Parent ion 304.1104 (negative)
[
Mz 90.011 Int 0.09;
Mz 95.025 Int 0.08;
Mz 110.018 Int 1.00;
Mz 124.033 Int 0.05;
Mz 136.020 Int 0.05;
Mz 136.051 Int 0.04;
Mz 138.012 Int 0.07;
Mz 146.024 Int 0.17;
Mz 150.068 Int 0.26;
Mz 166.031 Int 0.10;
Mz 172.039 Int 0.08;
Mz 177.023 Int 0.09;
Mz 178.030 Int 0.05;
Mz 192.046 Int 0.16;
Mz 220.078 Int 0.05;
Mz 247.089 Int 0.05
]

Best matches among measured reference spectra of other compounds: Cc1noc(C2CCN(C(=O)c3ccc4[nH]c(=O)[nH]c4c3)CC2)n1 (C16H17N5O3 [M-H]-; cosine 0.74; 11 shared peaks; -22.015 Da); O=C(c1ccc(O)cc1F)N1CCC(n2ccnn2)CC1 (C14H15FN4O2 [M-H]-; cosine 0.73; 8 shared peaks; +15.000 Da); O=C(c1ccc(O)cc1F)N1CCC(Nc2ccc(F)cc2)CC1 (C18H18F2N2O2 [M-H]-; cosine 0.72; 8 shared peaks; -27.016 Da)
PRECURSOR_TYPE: [M-H]-
Q: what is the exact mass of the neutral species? 305.1176
Formula: C15H16FN3O3
Please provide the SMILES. Cc1noc(C2CCN(C(=O)c3ccc(O)cc3F)CC2)n1
What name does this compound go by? 3-fluoro-4-[4-(3-methyl-1,2,4-oxadiazol-5-yl)piperidine-1-carbonyl]phenol
Which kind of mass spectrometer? Bruker timsTOF Pro 2
Energy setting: 60 eV
Collision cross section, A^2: 177.4
